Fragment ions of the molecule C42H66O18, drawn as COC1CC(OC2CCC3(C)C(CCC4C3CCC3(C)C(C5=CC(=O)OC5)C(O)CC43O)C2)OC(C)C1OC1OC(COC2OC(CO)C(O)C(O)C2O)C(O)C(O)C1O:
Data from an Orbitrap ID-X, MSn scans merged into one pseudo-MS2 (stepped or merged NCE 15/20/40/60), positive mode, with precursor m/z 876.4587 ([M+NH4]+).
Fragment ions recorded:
Product m/z|rel_int
85.0282|0.42
87.0437|0.39
273.0968|0.30
323.1337|0.66
325.1130|0.25
339.2319|0.63
357.2423|1.00
375.2530|0.95
